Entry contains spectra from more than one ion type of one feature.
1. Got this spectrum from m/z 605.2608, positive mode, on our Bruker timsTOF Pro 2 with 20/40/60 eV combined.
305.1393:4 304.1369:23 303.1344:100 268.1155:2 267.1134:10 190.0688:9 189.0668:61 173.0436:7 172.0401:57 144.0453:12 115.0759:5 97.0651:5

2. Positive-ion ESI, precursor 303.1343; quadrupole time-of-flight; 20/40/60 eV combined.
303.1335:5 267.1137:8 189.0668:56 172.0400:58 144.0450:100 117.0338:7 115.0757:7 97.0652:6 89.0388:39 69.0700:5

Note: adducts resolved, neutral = 302.1268 from 605.2608 as [2M+H]+, 302.1270 from 303.1343 as [M+H]+.
- What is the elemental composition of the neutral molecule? C16H18N2O4
- Annotate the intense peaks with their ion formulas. from the [M+H]+ precursor, 267.1137 C16H15N2O2+, 189.0668 C10H9N2O2+, 172.0400 C10H6NO2+, 144.0450 C9H6NO+, 115.0757 C6H11O2+
- Proposed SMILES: CC(C)(CCC(=O)O)NC(=O)c1cc2ccccc2c(=O)[nH]1
